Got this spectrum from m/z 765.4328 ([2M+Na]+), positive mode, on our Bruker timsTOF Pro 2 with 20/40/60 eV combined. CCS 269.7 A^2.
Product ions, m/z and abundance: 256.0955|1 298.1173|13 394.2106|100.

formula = C21H29N3O3
fragments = 394.2106 C21H29N3NaO3+, 298.1173 C14H17N3NaO3+
smiles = Cc1occc1C(=O)N1CCCC(Cc2nc(C3CCCCCC3)no2)C1
